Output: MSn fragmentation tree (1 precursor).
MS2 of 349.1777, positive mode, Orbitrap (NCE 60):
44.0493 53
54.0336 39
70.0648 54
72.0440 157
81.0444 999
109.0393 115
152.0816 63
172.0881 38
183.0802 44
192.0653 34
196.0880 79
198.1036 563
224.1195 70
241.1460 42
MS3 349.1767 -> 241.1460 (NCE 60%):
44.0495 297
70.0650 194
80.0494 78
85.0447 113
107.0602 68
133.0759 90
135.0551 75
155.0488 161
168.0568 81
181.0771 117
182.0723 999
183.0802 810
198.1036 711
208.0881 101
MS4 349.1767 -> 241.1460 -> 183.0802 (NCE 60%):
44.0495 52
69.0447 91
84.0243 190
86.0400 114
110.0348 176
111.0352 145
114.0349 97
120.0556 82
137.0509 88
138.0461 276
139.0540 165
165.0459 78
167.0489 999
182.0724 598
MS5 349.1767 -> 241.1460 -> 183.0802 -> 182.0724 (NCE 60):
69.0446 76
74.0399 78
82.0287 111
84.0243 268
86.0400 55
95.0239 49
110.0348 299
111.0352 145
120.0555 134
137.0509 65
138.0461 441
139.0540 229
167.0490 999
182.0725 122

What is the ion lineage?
C16H22FN6O2+ -(C5H4N2O)-> C11H18FN4O+ -(C3H8N)-> C8H10FN3O+ -(H)-> C8H9FN3O+
adduct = [M+H]+
formula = C16H21FN6O2
smiles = CC(C)c1nc(N2CCN(C(=O)Cn3cccn3)CC2)[nH]c(=O)c1F
